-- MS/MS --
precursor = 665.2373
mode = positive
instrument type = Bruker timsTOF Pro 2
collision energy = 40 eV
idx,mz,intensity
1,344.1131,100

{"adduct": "[2M+Na]+", "neutral_mass": "321.1237", "formula": "C14H16FN5O3", "fragments": "344.1131 C14H16FN5NaO3+"}
